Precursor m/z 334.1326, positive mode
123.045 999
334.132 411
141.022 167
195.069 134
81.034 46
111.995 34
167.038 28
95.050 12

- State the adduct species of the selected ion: [M+H]+
- Neutral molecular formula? C17H20ClN3O2
- Which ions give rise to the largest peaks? 195.069 C10H12ClN2+; 141.022 C6H6ClN2+; 123.045 C7H7O2+; 111.995 C5H3ClN+; 81.034 C5H5O+
- Which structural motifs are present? amide; pyridine; piperidine; furan; aryl chloride
- Annotation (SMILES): Cc1cc(C(=O)NC2CCN(c3ccc(Cl)cn3)CC2)c(C)o1
- MS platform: Bruker timsTOF Pro 2
- Which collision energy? 20/40/60 eV combined
- Collision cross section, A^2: 180.7
